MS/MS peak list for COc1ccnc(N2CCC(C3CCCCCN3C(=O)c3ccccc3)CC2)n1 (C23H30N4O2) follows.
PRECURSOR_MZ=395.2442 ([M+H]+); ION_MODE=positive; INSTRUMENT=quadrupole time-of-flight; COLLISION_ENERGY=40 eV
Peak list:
(105.0339,100) (138.0667,78) (395.2454,55) (152.0823,12) (77.0390,10) (260.1763,7) (109.0401,6) (289.2022,4) (274.1915,4) (164.0821,3) (164.1432,2) (124.0514,2)
